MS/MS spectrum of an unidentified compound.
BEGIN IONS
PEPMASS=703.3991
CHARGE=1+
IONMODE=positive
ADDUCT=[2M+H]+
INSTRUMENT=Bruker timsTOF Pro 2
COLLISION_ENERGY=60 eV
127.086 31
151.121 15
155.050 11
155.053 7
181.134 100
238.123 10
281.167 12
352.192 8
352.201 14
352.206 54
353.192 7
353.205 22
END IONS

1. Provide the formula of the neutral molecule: C21H25N3O2
2. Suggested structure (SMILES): CN1CCC(N2CCCC(NC(=O)c3ccc4ccccc4c3)C2)C1=O
